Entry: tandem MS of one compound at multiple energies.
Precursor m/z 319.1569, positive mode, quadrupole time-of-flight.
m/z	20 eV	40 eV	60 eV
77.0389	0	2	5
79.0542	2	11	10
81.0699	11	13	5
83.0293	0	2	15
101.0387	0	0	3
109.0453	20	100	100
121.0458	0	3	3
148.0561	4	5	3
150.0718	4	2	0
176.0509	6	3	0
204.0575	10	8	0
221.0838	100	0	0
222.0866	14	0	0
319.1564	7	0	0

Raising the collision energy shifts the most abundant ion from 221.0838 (C10H10FN4O+) to 109.0453 (C7H6F+).
1. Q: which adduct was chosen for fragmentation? [M+H]+
2. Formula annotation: C16H19FN4O2
3. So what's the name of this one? 1-[(3-fluorophenyl)methyl]-N-[1-(2-hydroxyethyl)cyclobutyl]-1H-1,2,3-triazole-4-carboxamide
4. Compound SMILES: O=C(NC1(CCO)CCC1)c1cn(Cc2cccc(F)c2)nn1
